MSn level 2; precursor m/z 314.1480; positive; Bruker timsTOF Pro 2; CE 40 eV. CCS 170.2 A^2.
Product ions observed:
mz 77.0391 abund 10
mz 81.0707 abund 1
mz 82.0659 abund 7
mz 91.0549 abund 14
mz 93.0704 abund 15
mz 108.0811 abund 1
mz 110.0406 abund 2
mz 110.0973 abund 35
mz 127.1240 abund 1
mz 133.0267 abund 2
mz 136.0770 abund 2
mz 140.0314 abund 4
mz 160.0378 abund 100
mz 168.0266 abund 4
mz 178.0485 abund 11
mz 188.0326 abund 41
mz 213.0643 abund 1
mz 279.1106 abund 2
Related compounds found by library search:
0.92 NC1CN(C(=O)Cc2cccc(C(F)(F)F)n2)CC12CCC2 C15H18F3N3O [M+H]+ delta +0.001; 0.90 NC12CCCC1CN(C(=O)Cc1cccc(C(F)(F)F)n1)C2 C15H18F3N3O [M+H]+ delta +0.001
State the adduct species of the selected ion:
[M+H]+
Anyone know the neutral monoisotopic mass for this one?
313.1402
Give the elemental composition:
C15H18F3N3O
Parent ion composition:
C15H19F3N3O+
Fragment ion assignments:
188.0326 C8H5F3NO+; 160.0378 C7H5F3N+; 110.0973 C7H12N+; 93.0704 C7H9+; 77.0391 C6H5+
Please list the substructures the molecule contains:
amide, primary amine, pyridine, trifluoromethyl
Elucidated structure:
NC1CC(NC(=O)Cc2cccc(C(F)(F)F)n2)C12CCC2
What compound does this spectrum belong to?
N-{3-aminospiro[3.3]heptan-1-yl}-2-[6-(trifluoromethyl)pyridin-2-yl]acetamide
